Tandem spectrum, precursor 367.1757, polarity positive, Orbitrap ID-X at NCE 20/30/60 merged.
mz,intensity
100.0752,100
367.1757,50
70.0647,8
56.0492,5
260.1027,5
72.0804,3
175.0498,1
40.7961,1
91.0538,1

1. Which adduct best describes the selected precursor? [M+H]+
2. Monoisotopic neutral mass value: 366.1692
3. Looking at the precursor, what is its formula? C20H23N4O3+
4. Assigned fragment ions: 260.1027 C13H14N3O3+, 100.0752 C5H10NO+, 72.0804 C4H10N+, 70.0647 C4H8N+, 56.0492 C3H6N+
5. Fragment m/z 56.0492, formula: C3H6N+
6. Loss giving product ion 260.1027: C7H9N
7. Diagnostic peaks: 100.0752 = methylene-morpholinium
8. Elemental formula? C20H22N4O3
9. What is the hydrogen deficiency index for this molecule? 12
10. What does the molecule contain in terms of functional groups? tertiary amine, urea, benzene ring, morpholine
11. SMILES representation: O=C(NCc1ccccc1)Nc1ccc2onc(CN3CCOCC3)c2c1
